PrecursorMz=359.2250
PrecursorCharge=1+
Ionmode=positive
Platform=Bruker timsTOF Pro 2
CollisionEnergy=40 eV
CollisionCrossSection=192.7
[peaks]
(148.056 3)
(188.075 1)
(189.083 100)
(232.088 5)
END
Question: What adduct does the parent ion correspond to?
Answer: [M+H]+
Question: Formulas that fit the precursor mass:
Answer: C20H27FN4O (+2.3 ppm), C16H32F2O6 (+2.9 ppm), C15H27F5N4 (+6.0 ppm), C17H33F3O2S (+6.7 ppm), C11H31ClN8O3 (-8.5 ppm); 34 CHNOPSFCl formulas within 10 ppm
Question: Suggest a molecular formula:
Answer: C20H27FN4O
Question: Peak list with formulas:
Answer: 232.088 C12H11FN3O+, 189.083 C11H10FN2+
Question: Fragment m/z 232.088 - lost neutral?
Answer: C8H17N
Question: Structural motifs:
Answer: urea, benzene ring, imidazole, aryl fluoride, long alkyl chain
Question: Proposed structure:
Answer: Cn1ccnc1C(NC(=O)NC1CCCCCCC1)c1cccc(F)c1
